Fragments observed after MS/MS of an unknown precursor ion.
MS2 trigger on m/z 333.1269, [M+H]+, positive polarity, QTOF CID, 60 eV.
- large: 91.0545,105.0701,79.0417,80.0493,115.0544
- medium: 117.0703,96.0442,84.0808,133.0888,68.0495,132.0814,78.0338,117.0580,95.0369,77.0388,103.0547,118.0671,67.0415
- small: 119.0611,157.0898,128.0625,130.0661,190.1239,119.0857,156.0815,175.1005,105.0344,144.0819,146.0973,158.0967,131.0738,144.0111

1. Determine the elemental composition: C17H20N2O3S
2. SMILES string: c1(C2OCC(C)N(S(=O)(=O)c3cccnc3)C2C)ccccc1
